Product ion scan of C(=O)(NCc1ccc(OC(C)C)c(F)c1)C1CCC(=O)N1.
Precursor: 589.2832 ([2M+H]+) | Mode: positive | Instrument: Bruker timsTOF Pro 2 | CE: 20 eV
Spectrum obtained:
(125.040, 2.8) (141.067, 2.7) (167.087, 20.6) (295.145, 100.0)
CCS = 227.8
